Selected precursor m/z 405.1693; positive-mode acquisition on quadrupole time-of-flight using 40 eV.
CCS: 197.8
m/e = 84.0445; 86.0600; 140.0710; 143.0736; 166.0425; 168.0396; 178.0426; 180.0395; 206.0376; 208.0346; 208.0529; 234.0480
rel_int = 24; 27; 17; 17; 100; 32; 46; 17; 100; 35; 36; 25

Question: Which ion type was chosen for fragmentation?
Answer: [M+H]+
Question: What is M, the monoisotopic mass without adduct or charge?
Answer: 404.1615
Question: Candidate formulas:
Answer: C12H27Cl2FN8O2 (+0.5 ppm), C17H28N2O7S (+0.7 ppm), C20H25ClN4O3 (+1.2 ppm), C10H29ClN10OS2 (-8.8 ppm); 141 CHNOPSFCl formulas within 10 ppm
Question: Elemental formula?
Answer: C20H25ClN4O3
Question: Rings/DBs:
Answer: 10
Question: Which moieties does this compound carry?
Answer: amide; benzene ring; morpholine; aryl chloride
Question: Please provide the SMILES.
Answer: CCc1c(C(=O)N2CCOCC2CC2CCCO2)nnn1-c1cccc(Cl)c1
